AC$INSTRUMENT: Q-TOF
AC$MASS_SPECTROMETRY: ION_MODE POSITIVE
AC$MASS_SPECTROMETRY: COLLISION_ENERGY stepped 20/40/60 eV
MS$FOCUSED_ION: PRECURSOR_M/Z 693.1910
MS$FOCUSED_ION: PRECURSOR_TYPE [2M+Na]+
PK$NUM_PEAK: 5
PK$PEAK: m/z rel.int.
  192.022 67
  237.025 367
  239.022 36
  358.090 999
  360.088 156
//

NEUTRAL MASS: 335.1014
PRECURSOR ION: C34H42N2NaO4S4+
FORMULA: C17H21NO2S2
GROUPS: methoxy, benzene ring, thiazole
SMILES: COc1cccc(CS(=O)Cc2csc(C3CCCC3)n2)c1
